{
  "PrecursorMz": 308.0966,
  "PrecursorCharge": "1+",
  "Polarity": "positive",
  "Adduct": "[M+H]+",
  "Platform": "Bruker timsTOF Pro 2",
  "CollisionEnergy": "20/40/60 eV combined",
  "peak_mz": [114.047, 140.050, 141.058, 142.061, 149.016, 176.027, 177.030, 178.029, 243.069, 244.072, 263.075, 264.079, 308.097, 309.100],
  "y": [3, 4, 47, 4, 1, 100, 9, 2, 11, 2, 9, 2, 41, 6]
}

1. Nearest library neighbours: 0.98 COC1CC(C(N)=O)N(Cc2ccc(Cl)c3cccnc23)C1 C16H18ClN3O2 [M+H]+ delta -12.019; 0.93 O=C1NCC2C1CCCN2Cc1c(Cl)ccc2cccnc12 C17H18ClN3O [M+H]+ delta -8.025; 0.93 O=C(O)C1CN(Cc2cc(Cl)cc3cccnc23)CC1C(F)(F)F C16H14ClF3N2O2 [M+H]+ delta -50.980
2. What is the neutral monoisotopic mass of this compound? 307.0888
3. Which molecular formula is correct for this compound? C15H15ClFN3O
4. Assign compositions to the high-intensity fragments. 263.075 C14H13ClFN2+, 243.069 C14H12ClN2+, 176.027 C10H7ClN+, 140.050 C10H6N+
5. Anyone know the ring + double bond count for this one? 9
6. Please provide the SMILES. NC(=O)C1CC(F)CN1Cc1cc(Cl)cc2cccnc12
